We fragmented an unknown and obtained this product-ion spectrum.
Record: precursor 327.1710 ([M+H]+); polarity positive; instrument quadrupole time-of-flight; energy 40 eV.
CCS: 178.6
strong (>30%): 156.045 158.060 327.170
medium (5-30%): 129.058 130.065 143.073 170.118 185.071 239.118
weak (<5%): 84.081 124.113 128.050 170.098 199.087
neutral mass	326.1630
precursor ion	C19H23N2O3+
fragments	158.060 C10H8NO+, 156.045 C10H6NO+, 143.073 C10H9N+, 130.065 C9H8N+, 129.058 C9H7N+
diagnostic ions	84.081 = tetrahydropyridinium (piperidine type)
formula	C19H22N2O3
rdbe	10
groups	carboxylic acid, amide, benzene ring, pyridine, piperidine
smiles	CC(C)(C(=O)O)C1CCCN(C(=O)c2cccc3cnccc23)C1
